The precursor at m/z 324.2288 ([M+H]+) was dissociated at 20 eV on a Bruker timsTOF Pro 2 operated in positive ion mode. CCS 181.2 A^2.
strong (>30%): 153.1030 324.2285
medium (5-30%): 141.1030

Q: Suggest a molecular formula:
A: C17H29N3O3
Q: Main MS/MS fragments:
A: 153.1030 C8H13N2O+; 141.1030 C7H13N2O+
Q: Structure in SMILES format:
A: CCc1nn(C)c(OC)c1CNC(=O)C1CCCOC1C(C)C
